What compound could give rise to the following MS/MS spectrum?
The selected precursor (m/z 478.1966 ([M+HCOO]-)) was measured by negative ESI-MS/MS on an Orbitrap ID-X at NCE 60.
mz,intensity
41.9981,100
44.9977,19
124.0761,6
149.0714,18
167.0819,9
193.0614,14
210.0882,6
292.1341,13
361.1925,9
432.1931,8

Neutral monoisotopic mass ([M+HCOO]-): 478.1966 - 44.9982 = 433.1984 Da
Only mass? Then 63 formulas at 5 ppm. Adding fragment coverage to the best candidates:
C16H26F3N9S 0.0 ppm, 96%
C18H24FN9O3 -0.5 ppm, 96%
C25H27N3O4 -4.1 ppm, 96%
Tie-break: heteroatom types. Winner C25H27N3O4 (-4.1 ppm, RDBE 14); runner-up C16H26F3N9S needs more element kinds.
Working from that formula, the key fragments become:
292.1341 C19H18NO2-, loss of C7H10N2O4
193.0614 C9H9N2O3-, loss of C17H19NO3
167.0819 C8H11N2O2-, loss of C18H17NO4
149.0714 C8H9N2O-, loss of C18H19NO5
41.9981 CNO-, loss of C25H28N2O5; cyanate
The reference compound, CC1Cc2cc(-c3ccc(CNC(=O)C4CCC5(CC4)NC(=O)NC5=O)cc3)ccc2O1, has the formula C25H27N3O4.
